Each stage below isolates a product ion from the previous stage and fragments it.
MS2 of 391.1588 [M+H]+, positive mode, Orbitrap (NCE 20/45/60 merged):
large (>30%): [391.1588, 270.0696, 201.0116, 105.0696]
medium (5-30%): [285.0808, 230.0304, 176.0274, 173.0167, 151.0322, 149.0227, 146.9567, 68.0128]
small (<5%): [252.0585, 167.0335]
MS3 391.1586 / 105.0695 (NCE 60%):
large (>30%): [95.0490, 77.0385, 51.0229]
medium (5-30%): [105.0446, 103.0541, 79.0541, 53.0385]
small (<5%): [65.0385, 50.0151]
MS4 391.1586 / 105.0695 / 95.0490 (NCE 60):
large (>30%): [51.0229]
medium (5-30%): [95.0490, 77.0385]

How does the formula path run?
C22H23N4OS+, minus C14H14N4OS gives C8H9+
1. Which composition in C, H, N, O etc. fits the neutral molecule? C22H22N4OS
2. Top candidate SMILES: CCCc1[nH]n(-c2nc3ccccc3s2)c(=O)c1C=NCCc1ccccc1
